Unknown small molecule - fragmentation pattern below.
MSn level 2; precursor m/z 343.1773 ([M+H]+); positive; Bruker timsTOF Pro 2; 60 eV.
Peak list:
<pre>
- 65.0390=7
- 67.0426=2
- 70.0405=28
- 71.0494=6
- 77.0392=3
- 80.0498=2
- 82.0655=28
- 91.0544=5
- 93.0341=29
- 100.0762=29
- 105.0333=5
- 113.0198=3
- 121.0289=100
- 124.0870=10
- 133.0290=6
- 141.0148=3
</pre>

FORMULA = C18H22N4O3
RDBE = 10
SMILES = c1ccc(OCC2CC2)c(C(=O)N2CCC(O)(Cn3ccnn3)C2)c1
